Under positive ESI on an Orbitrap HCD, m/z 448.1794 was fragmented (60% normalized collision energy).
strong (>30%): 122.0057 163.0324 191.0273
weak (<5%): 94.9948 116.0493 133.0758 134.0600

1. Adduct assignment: [M+H]+
2. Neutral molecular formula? C24H25N5O2S
3. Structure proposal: Cc1ccccc1-c1noc(CC2CCCN(C(=O)c3cc(-c4cccs4)nn3C)C2)n1
